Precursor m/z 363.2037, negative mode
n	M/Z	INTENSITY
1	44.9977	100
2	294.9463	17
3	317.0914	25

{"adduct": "[M+HCOO]-", "neutral_mass": "318.2056", "formula": "C17H26N4O2", "smiles": "COC1CC(CNC(=O)C2CCCC2)N(c2cc(C)ncn2)C1", "instrument": "Orbitrap ID-X", "collision_energy": "merged NCE 15/20/60"}
